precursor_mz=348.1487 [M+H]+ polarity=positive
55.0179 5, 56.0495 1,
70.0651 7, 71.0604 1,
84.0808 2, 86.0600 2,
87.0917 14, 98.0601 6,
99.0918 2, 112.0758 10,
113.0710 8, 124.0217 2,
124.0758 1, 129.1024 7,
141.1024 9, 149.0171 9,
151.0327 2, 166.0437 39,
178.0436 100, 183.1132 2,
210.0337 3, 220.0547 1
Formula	C16H21N5O2S
Smiles	CC(=O)N1CCN(C(=O)CCNc2ncnc3scc(C)c23)CC1
Instrument	Orbitrap ID-X
Collision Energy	60% (normalized)
